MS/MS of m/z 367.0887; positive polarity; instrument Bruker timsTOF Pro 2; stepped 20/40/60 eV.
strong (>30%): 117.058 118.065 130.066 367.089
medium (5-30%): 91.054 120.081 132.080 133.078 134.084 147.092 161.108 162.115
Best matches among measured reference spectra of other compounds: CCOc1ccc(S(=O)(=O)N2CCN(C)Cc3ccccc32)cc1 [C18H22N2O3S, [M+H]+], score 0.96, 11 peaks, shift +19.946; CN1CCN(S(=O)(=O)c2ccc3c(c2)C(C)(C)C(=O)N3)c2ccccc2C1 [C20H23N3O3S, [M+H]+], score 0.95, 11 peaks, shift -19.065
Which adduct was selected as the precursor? [M+H]+
Formulas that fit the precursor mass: C8H21ClFN6O3PS (+2.2 ppm), C17H19ClN2O3S (+2.5 ppm), C12H11FN8O5 (-6.1 ppm); 155 CHNOPSFCl formulas within 10 ppm
Composition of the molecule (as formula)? C17H19ClN2O3S
Identify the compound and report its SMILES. COc1ccc(Cl)c(S(=O)(=O)N2CCN(C)Cc3ccccc32)c1
